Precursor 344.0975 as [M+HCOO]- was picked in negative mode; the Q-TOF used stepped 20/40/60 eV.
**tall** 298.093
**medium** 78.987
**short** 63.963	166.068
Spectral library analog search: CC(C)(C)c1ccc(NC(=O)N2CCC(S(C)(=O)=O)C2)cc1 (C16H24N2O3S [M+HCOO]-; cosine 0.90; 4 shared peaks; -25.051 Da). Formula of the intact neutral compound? C14H18FNO3S. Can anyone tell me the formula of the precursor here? C15H19FNO5S-. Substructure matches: amide; sulfone; benzene ring; aryl fluoride. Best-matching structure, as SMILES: O=C(CCc1cccc(F)c1)NC1CCCS(=O)(=O)C1.
